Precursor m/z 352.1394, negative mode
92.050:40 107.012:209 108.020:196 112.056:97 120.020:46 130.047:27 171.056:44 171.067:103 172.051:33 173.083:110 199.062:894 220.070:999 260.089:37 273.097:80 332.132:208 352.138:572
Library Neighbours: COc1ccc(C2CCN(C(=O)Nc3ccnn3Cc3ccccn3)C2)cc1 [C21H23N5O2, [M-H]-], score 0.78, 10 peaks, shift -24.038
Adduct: [M-H]-
Formula: C16H18F3N5O
Precursor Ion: C16H17F3N5O-
Fragments: 332.132 C16H16F2N5O-; 199.062 C10H7N4O-; 173.083 C9H9N4-; 108.020 C4H2N3O-; 107.012 C4H2F3-
Groups: urea, pyridine, piperidine, pyrazole, trifluoromethyl
Smiles: O=C(Nc1ccnn1Cc1ccccn1)N1CCC(C(F)(F)F)CC1
Instrument: Bruker timsTOF Pro 2
Collision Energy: 40 eV
Ccs: 178.9
